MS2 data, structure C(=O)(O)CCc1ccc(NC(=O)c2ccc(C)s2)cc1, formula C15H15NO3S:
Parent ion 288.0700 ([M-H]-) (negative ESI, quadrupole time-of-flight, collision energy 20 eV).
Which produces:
strong (>30%): 190.051 288.070
medium (5-30%): 97.013 146.061
weak (<5%): 244.081
